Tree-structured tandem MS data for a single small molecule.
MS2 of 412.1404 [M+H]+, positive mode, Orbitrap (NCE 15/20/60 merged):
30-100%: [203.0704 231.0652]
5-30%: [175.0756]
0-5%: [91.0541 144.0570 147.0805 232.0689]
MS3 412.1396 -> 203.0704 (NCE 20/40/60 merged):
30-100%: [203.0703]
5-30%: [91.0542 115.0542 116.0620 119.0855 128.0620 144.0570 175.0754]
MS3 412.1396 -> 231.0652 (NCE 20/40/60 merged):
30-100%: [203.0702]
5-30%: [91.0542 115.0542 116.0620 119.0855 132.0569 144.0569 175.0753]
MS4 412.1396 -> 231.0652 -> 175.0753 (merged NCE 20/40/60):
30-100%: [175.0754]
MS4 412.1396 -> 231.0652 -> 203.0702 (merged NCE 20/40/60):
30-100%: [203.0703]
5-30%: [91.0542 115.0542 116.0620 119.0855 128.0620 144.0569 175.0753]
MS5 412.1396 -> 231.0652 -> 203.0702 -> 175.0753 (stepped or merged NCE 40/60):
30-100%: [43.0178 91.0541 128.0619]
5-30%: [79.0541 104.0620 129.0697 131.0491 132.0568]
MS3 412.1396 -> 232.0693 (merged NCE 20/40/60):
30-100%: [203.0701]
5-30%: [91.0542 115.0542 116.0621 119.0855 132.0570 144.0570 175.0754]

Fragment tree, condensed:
C22H22NO7+ -(C10H11NO4)-> C12H11O3+
C22H22NO7+ -(C9H11NO3)-> C13H11O4+ -(C2O2)-> C11H11O2+
C22H22NO7+ -(C9H11NO3)-> C13H11O4+ -(CO)-> C12H11O3+ -(CO)-> C11H11O2+
FORMULA	C22H21NO7
CLASS	Organic acids and derivatives > Carboxylic acids and derivatives > Amino acids, peptides, and analogues
NAME	EiM07-29502
SMILES	c1c(C)cc(O)c2c(C)c(CC(=O)NC(Cc3ccc(O)cc3)C(=O)O)c(=O)oc12
